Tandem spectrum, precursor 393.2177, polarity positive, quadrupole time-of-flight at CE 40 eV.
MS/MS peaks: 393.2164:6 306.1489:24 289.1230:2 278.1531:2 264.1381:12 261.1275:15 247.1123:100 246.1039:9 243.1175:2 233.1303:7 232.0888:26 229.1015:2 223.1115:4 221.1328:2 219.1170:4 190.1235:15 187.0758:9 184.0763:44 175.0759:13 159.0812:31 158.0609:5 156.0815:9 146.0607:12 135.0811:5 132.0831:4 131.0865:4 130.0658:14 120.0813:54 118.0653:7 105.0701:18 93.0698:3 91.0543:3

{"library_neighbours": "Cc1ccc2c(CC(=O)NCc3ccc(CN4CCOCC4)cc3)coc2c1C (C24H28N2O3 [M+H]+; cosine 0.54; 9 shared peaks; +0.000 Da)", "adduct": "[M+H]+", "neutral_mass": "392.2100", "formula": "C24H28N2O3", "fragments": "306.1489 C20H20NO2+, 190.1235 C12H16NO+, 184.0763 C12H10NO+, 175.0759 C11H11O2+, 159.0812 C11H11O+, 130.0658 C9H8N+, 120.0813 C8H10N+, 105.0701 C8H9+", "smiles": "Cc1ccc2c(CC(=O)NCc3ccccc3CN3CCOCC3)coc2c1C"}
